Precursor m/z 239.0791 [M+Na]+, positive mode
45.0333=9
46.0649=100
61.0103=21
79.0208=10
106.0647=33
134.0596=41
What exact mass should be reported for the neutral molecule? 216.0899. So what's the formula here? C12H12N2O2. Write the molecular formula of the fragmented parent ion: C12H12N2NaO2+. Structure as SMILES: Cc1ccc(-n2nc(C(=O)O)cc2C)cc1. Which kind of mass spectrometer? Orbitrap ID-X. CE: NCE 60.
